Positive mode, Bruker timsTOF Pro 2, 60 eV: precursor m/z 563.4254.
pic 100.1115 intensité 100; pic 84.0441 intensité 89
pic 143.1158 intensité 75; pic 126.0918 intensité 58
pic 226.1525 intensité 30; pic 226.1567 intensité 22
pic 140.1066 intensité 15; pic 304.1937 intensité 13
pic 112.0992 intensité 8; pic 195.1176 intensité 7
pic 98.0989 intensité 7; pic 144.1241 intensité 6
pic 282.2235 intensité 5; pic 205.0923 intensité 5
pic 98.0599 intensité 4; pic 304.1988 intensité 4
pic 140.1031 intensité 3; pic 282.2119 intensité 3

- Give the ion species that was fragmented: [2M+H]+
- Neutral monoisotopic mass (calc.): 281.2103
- Based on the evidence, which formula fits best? C15H27N3O2
- Assigned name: 1-(1-tert-butyl-5-oxopyrrolidin-3-yl)-3-ethyl-3-(2-methylprop-2-en-1-yl)urea
- Suggested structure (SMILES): C=C(C)CN(CC)C(=O)NC1CC(=O)N(C(C)(C)C)C1
